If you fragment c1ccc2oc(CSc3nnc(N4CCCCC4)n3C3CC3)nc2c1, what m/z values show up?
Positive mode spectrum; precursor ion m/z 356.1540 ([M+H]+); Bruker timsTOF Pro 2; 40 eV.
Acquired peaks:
over 30%: [195.0710 [C8H11N4S+] 183.0702 [C7H11N4S+] 182.0627 181.0551 [C7H9N4S+] 132.0451 [C8H6NO+]]
5 to 30%: [356.1550 [C18H22N5OS+] 224.1096 223.1018 [C10H15N4S+] 209.0865 [C9H13N4S+] 154.0308 153.0236 [C5H5N4S+] 151.1240 124.0876 104.0500 [C7H6N+] 84.0817 [C5H10N+]]
Ion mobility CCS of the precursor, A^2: 185.0
